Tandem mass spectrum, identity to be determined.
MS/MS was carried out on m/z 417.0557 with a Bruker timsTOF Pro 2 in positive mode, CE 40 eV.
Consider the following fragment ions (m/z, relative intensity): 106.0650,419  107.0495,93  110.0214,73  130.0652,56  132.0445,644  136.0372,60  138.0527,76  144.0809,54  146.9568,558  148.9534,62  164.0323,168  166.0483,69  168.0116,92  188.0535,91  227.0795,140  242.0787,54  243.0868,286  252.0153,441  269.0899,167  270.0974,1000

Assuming [M+H]+, subtracting the adduct gives 417.0557 - 1.0073 = 416.0484 Da for the neutral.
Candidate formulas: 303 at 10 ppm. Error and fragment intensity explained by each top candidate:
C14H16F4N2O4S2 -0.8 ppm, 100%
C10H15F2N6O6PS +1.1 ppm, 100%
C14H12Cl2F2N8O +1.2 ppm, 100%
C17H15F3N2O3S2 +1.9 ppm, 100%
Coverage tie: C17H15F3N2O3S2 and C14H16F4N2O4S2. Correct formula C17H15F3N2O3S2, mass error +1.9 ppm, RDBE 10.
Fragment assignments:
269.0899 C13H12F3N2O+, loss of C4H4O2S2
252.0153 C11H10NO2S2+, loss of C6H6F3NO
227.0795 C11H10F3N2+, loss of C6H6O3S2
164.0323 C6H5F3NO+, loss of C11H11NO2S2
146.9568 C4H3O2S2+, loss of C13H13F3N2O
132.0445 C8H6NO+, loss of C9H10F3NO2S2
106.0650 C7H8N+, loss of C10H8F3NO3S2
Fragment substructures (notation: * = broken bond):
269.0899 *Nc1ccc(CC(=O)N(CC#C)CC(F)(F)F)cc1
252.0153 *Cc1ccc(NS(=O)(=O)c2cccs2)cc1
164.0323 *C(=O)N(CC#C)CC(F)(F)F
146.9568 *S(=O)(=O)c1cccs1
The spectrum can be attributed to N-(prop-2-yn-1-yl)-2-[4-(thiophene-2-sulfonamido)phenyl]-N-(2,2,2-trifluoroethyl)acetamide, C17H15F3N2O3S2, C#CCN(CC(F)(F)F)C(=O)Cc1ccc(NS(=O)(=O)c2cccs2)cc1.
